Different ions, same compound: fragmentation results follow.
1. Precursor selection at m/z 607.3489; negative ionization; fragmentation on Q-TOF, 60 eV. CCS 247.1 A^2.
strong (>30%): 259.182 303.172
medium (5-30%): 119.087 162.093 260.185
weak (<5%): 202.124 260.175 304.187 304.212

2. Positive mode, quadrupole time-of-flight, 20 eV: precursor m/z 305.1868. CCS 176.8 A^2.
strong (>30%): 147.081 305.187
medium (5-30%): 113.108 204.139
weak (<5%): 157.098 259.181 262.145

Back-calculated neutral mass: 304.1781 from 607.3489 as [2M-H]-; 304.1795 from 305.1868 as [M+H]+.
- Molecular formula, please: C17H24N2O3
- Which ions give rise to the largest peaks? from the [M+H]+ precursor, 204.139 C13H18NO+; 147.081 C10H11O+; 113.108 C6H13N2+
- Which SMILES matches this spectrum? OC(=O)CN1CCCN(C(=O)c2ccc(C(C)C)cc2)CC1
